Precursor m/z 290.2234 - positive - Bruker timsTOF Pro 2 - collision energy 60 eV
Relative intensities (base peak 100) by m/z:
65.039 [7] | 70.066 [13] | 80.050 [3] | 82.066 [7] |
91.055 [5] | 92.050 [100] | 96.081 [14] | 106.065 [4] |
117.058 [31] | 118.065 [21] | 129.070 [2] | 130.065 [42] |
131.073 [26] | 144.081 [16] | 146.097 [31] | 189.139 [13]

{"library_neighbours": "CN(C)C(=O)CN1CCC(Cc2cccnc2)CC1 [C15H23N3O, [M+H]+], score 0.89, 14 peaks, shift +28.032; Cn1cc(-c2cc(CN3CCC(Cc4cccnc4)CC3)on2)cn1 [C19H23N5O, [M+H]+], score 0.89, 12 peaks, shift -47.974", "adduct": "[M+H]+", "candidate_formulas": "C14H28FN3O2 (-1.5 ppm), C17H27N3O (+2.5 ppm), C15H32NO2P (-3.3 ppm), C10H24FN9 (+7.8 ppm); 6 CHNOPSFCl formulas within 10 ppm", "formula": "C17H27N3O", "groups": "amide, tertiary amine, pyridine, piperidine", "smiles": "CCC(C)NC(=O)CN1CCC(Cc2cccnc2)CC1"}
